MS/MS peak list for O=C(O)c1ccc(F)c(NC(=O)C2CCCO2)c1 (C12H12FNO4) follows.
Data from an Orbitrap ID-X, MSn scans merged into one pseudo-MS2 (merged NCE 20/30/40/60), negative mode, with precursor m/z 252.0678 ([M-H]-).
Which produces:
major [over 30%]: 118.0299 [C7H4NO-],208.0779 [C11H11FNO2-],160.0404 [C9H6NO2-],252.0682 [C12H11FNO4-] | moderate [5 to 30%]: 108.0456 [C6H6NO-],110.0412 [C6H5FN-],188.0717 [C11H10NO2-],180.0466 [C9H7FNO2-],90.0349 [C6H4N-],84.0450 [C4H6NO-],107.0377 [C6H5NO-],114.0556 [C5H8NO2-],41.9984 [CNO-],50.0035 [C3N-] | minor [up to 5%]: 147.0326 [C8H5NO2-]
